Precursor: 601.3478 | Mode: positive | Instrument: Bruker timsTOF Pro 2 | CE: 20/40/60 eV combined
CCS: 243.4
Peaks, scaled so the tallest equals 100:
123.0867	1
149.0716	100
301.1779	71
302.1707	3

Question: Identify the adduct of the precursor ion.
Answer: [2M+H]+
Question: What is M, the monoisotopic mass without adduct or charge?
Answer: 300.1699
Question: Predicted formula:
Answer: C15H20N6O
Question: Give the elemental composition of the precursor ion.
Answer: C30H41N12O2+
Question: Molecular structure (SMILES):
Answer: c1(N(C)C)ccc(C(=O)N2CCCCC2c2nc[nH]n2)cn1
